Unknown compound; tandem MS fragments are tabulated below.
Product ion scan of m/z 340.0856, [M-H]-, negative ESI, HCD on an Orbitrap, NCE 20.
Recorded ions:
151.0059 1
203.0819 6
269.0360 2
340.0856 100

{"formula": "C18H16ClN3O2", "smiles": "CC(C)C(=O)Nc1ccc(-c2nc(-c3ccc(Cl)cc3)no2)cc1"}
